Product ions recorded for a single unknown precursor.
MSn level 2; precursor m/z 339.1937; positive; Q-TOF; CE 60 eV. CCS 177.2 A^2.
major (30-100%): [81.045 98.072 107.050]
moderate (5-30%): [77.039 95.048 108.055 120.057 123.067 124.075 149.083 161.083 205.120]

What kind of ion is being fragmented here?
[M+H]+
Formula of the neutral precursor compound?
C18H22N6O
Functional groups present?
phenol, aniline nitrogen, benzene ring, pyrazole, pyrimidine
Molecule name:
4-(2-{[6-(5-amino-3-methyl-1H-pyrazol-1-yl)pyrimidin-4-yl](methyl)amino}propyl)phenol
Write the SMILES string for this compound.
Oc1ccc(CC(C)N(C)c2cc(-n3nc(C)cc3N)ncn2)cc1
